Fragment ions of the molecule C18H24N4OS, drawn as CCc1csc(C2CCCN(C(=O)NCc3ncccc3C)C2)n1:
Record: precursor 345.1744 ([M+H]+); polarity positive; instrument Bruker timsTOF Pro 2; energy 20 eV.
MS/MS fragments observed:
S, 30-100%: [149.0715 [C8H9N2O+], 197.1114 [C10H17N2S+]]
M, 5-30%: [199.1087, 345.1752 [C18H25N4OS+]]
W, 0-5%: [106.0652 [C7H8N+]]
